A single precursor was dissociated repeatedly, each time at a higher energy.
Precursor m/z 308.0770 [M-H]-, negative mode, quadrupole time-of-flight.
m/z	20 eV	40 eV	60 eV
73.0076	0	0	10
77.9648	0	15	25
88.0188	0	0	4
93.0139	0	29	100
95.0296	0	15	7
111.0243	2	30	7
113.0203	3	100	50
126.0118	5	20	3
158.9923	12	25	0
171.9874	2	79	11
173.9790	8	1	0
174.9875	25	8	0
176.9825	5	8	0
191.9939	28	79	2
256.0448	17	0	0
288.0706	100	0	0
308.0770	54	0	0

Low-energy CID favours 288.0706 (C12H15FNO4S-), whereas high-energy CID favours 93.0139 (C6H2F-).
- Suggest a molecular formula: C12H17F2NO4S
- Please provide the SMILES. COCCC(C)(O)CNS(=O)(=O)c1ccc(F)cc1F
